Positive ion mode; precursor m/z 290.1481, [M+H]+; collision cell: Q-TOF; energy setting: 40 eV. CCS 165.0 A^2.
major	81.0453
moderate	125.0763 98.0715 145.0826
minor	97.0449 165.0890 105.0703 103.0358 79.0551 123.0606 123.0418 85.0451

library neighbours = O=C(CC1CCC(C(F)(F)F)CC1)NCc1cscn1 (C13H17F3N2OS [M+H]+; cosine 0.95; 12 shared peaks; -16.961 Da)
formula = C13H18F3N3O
fragments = 145.0826 C8H11F2+; 125.0763 C8H10F+; 98.0715 C4H8N3+; 97.0449 C6H6F+; 81.0453 C4H5N2+
groups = amide, imidazole, trifluoromethyl
smiles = C1(CC(=O)NCc2ncc[nH]2)CCC(C(F)(F)F)CC1
